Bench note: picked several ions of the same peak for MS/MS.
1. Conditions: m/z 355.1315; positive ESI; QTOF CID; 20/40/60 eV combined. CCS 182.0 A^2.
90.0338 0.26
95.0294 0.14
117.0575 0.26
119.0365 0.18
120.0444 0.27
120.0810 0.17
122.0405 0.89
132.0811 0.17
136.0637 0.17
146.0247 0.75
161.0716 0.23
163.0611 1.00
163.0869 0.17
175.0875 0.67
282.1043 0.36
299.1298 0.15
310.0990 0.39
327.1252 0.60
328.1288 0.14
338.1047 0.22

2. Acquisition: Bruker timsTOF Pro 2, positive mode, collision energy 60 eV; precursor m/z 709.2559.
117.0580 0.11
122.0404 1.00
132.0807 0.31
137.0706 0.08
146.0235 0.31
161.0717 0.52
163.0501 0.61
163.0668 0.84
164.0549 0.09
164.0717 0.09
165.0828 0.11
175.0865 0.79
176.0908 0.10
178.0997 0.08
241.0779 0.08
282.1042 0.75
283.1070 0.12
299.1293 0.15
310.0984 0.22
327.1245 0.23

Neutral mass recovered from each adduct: 354.1242 from 355.1315 as [M+H]+, 354.1243 from 709.2559 as [2M+H]+.
1. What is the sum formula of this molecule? C17H15FN6O2
2. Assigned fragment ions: from the [2M+H]+ precursor, 175.0865 C10H11N2O+, 163.0501 C8H7N2O2+, 146.0235 C8H4NO2+, 137.0706 C7H9N2O+, 132.0807 C9H10N+
3. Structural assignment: CC(C(=O)Nc1ccc(C(N)=O)cc1)n1nnc(-c2ccc(F)cc2)n1
